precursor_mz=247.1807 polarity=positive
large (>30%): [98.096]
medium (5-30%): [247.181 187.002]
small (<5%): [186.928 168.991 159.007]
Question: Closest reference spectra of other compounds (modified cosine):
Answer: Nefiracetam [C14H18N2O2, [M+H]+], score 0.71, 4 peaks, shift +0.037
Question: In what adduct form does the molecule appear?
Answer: [M+H]+
Question: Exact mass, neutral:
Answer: 246.1732
Question: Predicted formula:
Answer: C15H22N2O
Question: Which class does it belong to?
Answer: Piperidines / Piperidinecarboxylic acids and derivatives
Question: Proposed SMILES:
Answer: Cc1cccc(C)c1NC(=O)C1CCCCN1C
Question: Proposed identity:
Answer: mepivacaine
Question: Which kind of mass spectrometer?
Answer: Orbitrap ID-X
Question: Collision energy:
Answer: 20% (normalized)
